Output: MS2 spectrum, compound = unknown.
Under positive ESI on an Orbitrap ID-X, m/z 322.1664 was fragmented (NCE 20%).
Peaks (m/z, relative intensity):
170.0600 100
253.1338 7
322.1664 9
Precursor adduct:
[M+H]+
What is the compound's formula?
C18H19N5O
Structure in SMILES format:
O=C(c1ccc(-n2cccc2)cc1)N1CCCC1Cn1nccn1
Identify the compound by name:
2-({1-[4-(1H-pyrrol-1-yl)benzoyl]pyrrolidin-2-yl}methyl)-2H-1,2,3-triazole
